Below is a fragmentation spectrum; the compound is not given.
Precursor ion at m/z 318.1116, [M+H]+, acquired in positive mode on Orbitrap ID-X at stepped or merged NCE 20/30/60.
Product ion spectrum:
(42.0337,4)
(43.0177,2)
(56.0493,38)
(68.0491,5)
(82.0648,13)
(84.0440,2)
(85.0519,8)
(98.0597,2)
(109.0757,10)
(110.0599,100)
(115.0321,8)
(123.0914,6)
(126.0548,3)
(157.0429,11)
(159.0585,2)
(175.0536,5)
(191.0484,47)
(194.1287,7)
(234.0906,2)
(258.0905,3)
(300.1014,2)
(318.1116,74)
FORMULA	C12H19N3O5S
SMILES	CCn1cc(S(=O)(=O)N2CCOC(CC(=O)O)C2)nc1C
